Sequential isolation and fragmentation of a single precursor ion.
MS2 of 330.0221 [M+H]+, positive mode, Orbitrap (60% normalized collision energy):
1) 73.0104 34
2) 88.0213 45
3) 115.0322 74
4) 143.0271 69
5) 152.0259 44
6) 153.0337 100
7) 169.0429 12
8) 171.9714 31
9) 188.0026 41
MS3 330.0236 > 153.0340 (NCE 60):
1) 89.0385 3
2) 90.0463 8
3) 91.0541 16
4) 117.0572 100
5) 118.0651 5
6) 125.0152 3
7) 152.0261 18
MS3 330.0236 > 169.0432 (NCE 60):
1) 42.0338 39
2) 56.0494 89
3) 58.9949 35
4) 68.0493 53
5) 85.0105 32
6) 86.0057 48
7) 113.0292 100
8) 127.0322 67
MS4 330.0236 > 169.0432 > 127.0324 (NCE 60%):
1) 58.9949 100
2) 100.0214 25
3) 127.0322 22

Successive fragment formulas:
C13H14Cl2N3OS+ -(C6H5Cl2N)-> C7H9N2OS+ -(C2H2O)-> C5H7N2S+
Which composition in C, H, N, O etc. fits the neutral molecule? C13H13Cl2N3OS. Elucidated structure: O=C1CSC(N2CCN(c3ccc(Cl)c(Cl)c3)CC2)=N1. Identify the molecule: 2-[4-(3,4-dichlorophenyl)-1-piperazinyl]-1,3-thiazol-4(5H)-one.
